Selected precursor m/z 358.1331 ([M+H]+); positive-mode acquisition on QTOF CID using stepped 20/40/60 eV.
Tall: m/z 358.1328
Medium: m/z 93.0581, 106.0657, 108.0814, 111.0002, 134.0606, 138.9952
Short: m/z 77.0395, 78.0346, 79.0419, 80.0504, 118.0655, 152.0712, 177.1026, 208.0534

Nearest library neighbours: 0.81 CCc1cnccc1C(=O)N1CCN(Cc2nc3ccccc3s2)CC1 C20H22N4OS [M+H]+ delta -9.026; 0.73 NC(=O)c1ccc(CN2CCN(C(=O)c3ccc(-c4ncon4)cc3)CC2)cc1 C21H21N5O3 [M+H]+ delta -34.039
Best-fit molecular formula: C19H20ClN3O2
Output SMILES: CCc1cnccc1C(=O)N1CCN(C(=O)c2cccc(Cl)c2)CC1
Identify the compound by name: 1-(3-chlorobenzoyl)-4-(3-ethylpyridine-4-carbonyl)piperazine
